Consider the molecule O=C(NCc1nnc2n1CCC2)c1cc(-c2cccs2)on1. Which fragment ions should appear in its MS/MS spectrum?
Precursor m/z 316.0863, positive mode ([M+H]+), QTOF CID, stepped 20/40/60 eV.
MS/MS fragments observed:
[110.072,7.1] [C5H8N3+]; [110.990,7.2]; [122.072,73.3] [C6H8N3+]; [165.078,30.8] [C7H9N4O+]; [177.996,5.3] [C8H4NO2S+]; [316.087,100.0] [C14H14N5O2S+]
CCS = 178.5
